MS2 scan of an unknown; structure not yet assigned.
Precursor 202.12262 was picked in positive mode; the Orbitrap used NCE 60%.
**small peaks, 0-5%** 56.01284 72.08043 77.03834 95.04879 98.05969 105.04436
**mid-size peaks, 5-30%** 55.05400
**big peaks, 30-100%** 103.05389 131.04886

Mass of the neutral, [M+H]+ basis: 202.12262 - 1.0073 = 201.1153 Da
We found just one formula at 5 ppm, C13H15NO, with -0.1 ppm error and RDBE 7.
Sub-formulas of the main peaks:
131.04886 C9H7O+, loss of pyrrolidine (C4H9N)
103.05389 C8H7+, loss of C5H9NO
95.04879 C6H7O+, loss of C7H9N
72.08043 C4H10N+, loss of C9H6O
55.05400 C4H7+, loss of C9H9NO
Likely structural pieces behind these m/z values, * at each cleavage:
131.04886 *C(=O)C=Cc1ccccc1
103.05389 *C=Cc1ccccc1
72.08043 *N1CCCC1
55.05400 *CCCC*
What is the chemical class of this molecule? Phenylpropanoids and polyketides > Cinnamic acids and derivatives
These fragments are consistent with 1-Cinnamoylpyrrolidine, C13H15NO (O=C(C=Cc1ccccc1)N1CCCC1).
